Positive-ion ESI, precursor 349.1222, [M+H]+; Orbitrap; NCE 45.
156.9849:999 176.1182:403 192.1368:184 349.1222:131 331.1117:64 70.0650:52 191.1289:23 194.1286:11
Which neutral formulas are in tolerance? C12H23F2O7P (-0.1 ppm), C17H18ClFN4O (-1.1 ppm), C14H21FN2O5S (-1.7 ppm), C14H18F2N2O6 (+4.7 ppm); 47 CHNOPSFCl formulas within 5 ppm. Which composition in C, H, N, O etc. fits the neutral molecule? C17H18ClFN4O. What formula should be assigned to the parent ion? C17H19ClFN4O+. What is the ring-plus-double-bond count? 10. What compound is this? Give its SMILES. Cc1cc(CNC(=O)c2ccc(F)cc2Cl)nc(N2CCCC2)n1.
